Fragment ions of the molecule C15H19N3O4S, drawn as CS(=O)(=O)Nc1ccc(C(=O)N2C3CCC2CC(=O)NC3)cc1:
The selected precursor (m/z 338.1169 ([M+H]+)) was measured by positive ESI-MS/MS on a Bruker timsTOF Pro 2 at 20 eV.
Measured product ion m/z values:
[198.023,100%] [C8H8NO3S+] [338.117,14%] [C15H20N3O4S+] [296.107,14%] [C13H18N3O3S+] [123.093,13%] [C7H11N2+] [321.090,4%] [C15H17N2O4S+]
